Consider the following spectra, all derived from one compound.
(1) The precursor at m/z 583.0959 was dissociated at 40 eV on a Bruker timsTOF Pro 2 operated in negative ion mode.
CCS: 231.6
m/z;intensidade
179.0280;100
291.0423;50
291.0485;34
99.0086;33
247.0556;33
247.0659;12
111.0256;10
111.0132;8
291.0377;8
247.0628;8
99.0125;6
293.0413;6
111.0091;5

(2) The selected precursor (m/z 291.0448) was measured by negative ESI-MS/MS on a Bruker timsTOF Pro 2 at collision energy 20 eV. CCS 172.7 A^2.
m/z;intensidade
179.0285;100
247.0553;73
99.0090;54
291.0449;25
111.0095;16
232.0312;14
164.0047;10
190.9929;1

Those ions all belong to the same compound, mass 292.0516 from 583.0959 as [2M-H]-; 292.0521 from 291.0448 as [M-H]-.
Formula: C13H12N2O4S
Fragments: from the [2M-H]- precursor, 179.0280 C8H7N2OS-, 111.0091 C5H3O3-, 99.0086 C4H3O3-
Smiles: OC(=O)C1CC(=O)N(c2nc3ccc(OC)cc3s2)C1
